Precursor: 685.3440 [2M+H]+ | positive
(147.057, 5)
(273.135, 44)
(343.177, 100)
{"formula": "C18H22N4O3", "precursor_ion": "C36H45N8O6+", "fragments": "343.177 C18H23N4O3+; 273.135 C14H17N4O2+; 147.057 C8H7N2O+", "groups": "amide; pyridine; piperidine", "smiles": "CC(C)C(=O)N1CCC(NC(=O)c2cc(-c3ccncc3)on2)CC1", "instrument": "Bruker timsTOF Pro 2", "collision_energy": "40 eV", "ccs": "273.6"}
